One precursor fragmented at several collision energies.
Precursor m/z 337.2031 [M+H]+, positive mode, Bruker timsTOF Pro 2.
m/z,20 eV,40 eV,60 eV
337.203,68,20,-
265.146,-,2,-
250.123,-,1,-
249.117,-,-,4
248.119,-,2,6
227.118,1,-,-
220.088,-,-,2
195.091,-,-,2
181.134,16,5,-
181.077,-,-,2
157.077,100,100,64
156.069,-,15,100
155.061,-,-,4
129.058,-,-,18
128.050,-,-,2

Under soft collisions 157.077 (C10H9N2+) leads; under hard collisions 156.069 (C10H8N2+) leads.
{"fragments": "181.134 C10H17N2O+, 157.077 C10H9N2+, 156.069 C10H8N2+, 129.058 C9H7N+", "formula": "C20H24N4O", "smiles": "Cc1c(C2OCCC2CNc2ccnc3ccccc23)c(C)nn1C", "name": "N-{[(2S,3R)-2-(1,3,5-trimethyl-1H-pyrazol-4-yl)oxolan-3-yl]methyl}quinolin-4-amine"}
